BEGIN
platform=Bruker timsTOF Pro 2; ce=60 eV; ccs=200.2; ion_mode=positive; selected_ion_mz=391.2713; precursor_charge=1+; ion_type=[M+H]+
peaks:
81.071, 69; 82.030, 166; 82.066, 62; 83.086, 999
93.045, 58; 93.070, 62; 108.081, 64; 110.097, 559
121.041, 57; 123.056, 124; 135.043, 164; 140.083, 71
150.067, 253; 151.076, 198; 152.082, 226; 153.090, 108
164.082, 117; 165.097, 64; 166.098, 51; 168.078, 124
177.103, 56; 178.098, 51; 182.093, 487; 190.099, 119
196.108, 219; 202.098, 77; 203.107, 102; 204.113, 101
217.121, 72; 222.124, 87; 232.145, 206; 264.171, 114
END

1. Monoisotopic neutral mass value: 390.2631
2. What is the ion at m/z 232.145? C13H18N3O+
3. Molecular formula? C21H34N4O3
4. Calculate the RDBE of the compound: 7
5. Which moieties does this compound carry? amide, methoxy, aniline nitrogen, piperidine, pyrimidine
6. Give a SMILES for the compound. COCc1nc(OC)cc(N2CCC(C(C)NC(=O)C3(C)CCCC3)CC2)n1
